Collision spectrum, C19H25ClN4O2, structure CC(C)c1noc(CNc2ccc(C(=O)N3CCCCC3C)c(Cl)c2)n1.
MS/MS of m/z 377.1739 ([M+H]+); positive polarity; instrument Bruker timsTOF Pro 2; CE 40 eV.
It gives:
m/z (Th)	Relative intensity	label
98.097	0.033	C6H12N+
126.092	0.028	C7H12NO+
140.027	0.092	C7H7ClN+
166.006	0.306	C8H5ClNO+
168.021	0.021	C8H7ClNO+
183.033	0.025	C8H8ClN2O+
236.023	0.128	C10H7ClN3O2+
265.111	1.000	C14H18ClN2O+
278.070	0.052	C13H13ClN3O2+
CCS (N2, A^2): 197.2
